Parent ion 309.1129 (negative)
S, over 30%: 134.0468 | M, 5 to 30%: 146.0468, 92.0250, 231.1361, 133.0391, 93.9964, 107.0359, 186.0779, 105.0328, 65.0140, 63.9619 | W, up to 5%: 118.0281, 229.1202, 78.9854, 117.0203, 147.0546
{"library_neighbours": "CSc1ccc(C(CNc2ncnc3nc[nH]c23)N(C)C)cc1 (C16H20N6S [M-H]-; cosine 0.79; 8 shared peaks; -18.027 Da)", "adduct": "[M-H]-", "candidate_formulas": "C9H16F2N6O4 (+0.2 ppm), C14H19ClN4O2 (+1.7 ppm), C14H18F4O3 (+3.1 ppm), C12H18N6O2S (-3.3 ppm); 25 CHNOPSFCl formulas within 5 ppm", "formula": "C12H18N6O2S", "smiles": "CS(=O)(=O)N1CCC(CNc2ncnc3[nH]ncc23)CC1", "instrument": "Orbitrap ID-X", "collision_energy": "60% (normalized)"}
